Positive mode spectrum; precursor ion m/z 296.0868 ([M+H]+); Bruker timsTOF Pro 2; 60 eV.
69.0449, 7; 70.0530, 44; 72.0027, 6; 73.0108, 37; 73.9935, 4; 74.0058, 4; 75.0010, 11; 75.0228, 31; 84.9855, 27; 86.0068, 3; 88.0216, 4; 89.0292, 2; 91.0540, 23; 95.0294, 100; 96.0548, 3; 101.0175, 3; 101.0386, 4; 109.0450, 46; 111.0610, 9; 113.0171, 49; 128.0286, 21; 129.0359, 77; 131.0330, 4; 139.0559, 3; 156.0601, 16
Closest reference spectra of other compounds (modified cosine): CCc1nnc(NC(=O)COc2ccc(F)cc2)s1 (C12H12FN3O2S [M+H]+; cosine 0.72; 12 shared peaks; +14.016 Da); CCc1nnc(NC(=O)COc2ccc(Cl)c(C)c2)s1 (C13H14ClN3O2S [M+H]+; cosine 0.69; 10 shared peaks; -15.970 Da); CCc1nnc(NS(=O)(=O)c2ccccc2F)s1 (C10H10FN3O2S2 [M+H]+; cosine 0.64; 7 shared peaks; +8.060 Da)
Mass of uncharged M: 295.0791
MolecularFormula: C13H14FN3O2S
Which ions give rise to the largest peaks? 113.0171 C4H5N2S+; 109.0450 C7H6F+; 95.0294 C6H4F+; 84.9855 C2HN2S+; 75.0228 C6H3+
Diagnostic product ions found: 109.0450 = fluorobenzyl
Which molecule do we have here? N-(5-ethyl-1,3,4-thiadiazol-2-yl)-2-(4-fluorophenoxy)propanamide
Give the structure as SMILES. CCc1nnc(NC(=O)C(C)Oc2ccc(F)cc2)s1
